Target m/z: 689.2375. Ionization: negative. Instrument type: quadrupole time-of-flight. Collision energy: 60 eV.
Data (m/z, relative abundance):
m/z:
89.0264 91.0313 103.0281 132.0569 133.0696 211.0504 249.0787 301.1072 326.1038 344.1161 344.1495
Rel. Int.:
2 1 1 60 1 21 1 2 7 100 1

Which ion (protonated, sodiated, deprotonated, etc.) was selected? [2M-H]-
How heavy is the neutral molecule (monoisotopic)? 345.1226
Which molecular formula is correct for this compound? C19H15N5O2
Fragment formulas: 344.1161 C19H14N5O2-; 326.1038 C19H12N5O-; 211.0504 C12H7N2O2-; 132.0569 C7H6N3-
Ring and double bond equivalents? 15
Give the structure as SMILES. Cc1nnc2ccc(C(=O)Nc3cccc(Oc4ccncc4)c3)cn12
Compound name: 3-methyl-N-[3-(pyridin-4-yloxy)phenyl]-[1,2,4]triazolo[4,3-a]pyridine-6-carboxamide
